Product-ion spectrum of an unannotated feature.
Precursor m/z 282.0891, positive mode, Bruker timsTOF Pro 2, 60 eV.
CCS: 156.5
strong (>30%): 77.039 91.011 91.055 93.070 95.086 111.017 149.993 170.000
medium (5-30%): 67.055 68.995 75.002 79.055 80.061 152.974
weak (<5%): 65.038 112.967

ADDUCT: [M+H]+
FORMULA: C10H14F3N3OS
SMILES: FC(F)(F)c1nnc(NC2CCCC2(C)CO)s1
